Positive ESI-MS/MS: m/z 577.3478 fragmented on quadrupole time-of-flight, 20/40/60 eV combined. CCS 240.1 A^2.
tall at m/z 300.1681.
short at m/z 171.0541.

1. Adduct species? [2M+Na]+
2. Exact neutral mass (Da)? 277.1790
3. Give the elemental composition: C15H23N3O2
4. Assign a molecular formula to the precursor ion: C30H46N6NaO4+
5. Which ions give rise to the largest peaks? 300.1681 C15H23N3NaO2+; 171.0541 C10H7N2O+
6. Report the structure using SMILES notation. CCC1(C)CN(C(=O)NCc2cccc(C)n2)CCO1
